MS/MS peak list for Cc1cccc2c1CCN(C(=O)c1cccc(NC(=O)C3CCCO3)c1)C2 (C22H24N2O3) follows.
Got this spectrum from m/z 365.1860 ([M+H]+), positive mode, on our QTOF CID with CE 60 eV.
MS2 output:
over 30%: 120.045 92.050 190.087 218.082
5 to 30%: 131.086 146.024 71.049 156.081 91.055 144.081 115.055 117.071
Ion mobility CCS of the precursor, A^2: 195.0
